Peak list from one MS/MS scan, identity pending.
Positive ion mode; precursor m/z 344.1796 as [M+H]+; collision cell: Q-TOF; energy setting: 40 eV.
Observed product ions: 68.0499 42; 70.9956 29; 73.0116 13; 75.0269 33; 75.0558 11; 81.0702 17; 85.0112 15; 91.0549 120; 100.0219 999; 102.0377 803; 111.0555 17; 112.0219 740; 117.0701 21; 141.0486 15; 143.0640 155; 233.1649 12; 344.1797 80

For [M+H]+ the neutral molecule weighs 344.1796 - 1.0073 = 343.1723.
formula_candidates=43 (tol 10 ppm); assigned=C19H25N3OS; error=+1.4 ppm; rdbe=9
Fragment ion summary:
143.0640 C6H11N2S+, loss of C13H15NO
112.0219 C5H6NS+, loss of C14H20N2O
100.0219 C4H6NS+, loss of C15H20N2O
91.0549 C7H7+, loss of C12H19N3OS; benzyl/tropylium
68.0499 C4H6N+, loss of C15H20N2OS
Possible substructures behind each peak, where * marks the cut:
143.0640 *N(C)Cc1cnc(C)s1
112.0219 *Cc1cnc(C)s1
100.0219 *c1cnc(C)s1
91.0549 *C(*)c1ccccc1
Our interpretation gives 3-methyl-3-[(2-methyl-1,3-thiazol-5-yl)methyl]-1-(4-phenylcyclohexyl)urea (C19H25N3OS): Cc1ncc(CN(C)C(=O)NC2CCC(c3ccccc3)CC2)s1
